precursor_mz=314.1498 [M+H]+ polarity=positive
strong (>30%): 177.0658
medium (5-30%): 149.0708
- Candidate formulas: C17H19N3O3 (-0.4 ppm), C8H21FN7O3P (-0.7 ppm), C14H23ClF3NO (+1.6 ppm), C11H20N7O2P (+2.9 ppm), C12H19F4N3O2 (+3.8 ppm); 17 CHNOPSFCl formulas within 5 ppm
- From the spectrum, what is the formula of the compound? C17H19N3O3
- Double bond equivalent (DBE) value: 10
- Resolved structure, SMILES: COc1ccc(NC(=O)Cn2nc(C3CC3)ccc2=O)c(C)c1
- Which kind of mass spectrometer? Orbitrap ID-X
- CE: NCE 15%
